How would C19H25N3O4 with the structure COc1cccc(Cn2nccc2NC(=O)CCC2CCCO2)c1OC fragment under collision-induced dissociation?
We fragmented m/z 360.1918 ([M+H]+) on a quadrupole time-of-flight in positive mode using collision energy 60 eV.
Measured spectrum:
77.039; 3.5 = C6H5+ / 91.055; 40.2 = C7H7+ / 135.045; 64.2 = C8H7O2+ / 136.053; 100.0 = C6H6N3O+.
Ion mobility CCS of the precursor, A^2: 185.3
